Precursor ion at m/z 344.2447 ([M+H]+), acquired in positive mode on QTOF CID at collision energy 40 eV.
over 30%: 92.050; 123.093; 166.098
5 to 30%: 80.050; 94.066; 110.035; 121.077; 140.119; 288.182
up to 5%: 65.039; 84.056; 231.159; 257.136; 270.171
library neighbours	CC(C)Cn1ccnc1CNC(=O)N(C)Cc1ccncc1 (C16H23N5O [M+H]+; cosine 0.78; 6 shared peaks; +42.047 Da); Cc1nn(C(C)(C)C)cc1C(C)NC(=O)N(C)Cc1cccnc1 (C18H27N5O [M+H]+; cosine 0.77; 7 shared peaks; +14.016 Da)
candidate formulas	C19H29N5O (+0.6 ppm), C17H34N3O2P (-4.2 ppm), C14H29F4N5 (+4.4 ppm), C18H33NO5 (+4.5 ppm), C19H34FNOS (+8.5 ppm); 12 CHNOPSFCl formulas within 10 ppm
formula	C19H29N5O
rdbe	8
groups	urea; pyridine; pyrazole
smiles	CN(Cc1ccncc1)C(=O)Nc1cc(C(C)(C)C)nn1C(C)(C)C
